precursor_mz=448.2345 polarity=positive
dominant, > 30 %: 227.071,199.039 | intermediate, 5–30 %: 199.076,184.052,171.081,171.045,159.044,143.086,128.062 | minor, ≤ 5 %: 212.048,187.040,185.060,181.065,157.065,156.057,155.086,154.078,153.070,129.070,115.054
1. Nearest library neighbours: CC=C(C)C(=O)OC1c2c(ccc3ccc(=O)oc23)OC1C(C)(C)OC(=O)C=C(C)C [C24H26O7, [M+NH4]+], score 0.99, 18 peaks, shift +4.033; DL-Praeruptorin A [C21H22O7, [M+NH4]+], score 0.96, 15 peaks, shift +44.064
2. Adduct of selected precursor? [M+NH4]+
3. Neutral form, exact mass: 430.1992
4. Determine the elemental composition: C24H30O7
5. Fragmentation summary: 227.071 C14H11O3+; 199.076 C13H11O2+; 199.039 C12H7O3+; 171.081 C12H11O+; 159.044 C10H7O2+
6. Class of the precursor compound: Coumarins and derivatives / Furanocoumarins
7. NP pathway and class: Shikimates and Phenylpropanoids > Coumarins > Furocoumarins
8. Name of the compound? Athamantin
9. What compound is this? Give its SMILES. CC(C)CC(=O)OC1c2c(ccc3ccc(=O)oc23)OC1C(C)(C)OC(=O)CC(C)C
10. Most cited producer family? Apiaceae
11. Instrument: Orbitrap ID-X
12. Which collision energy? NCE 60%
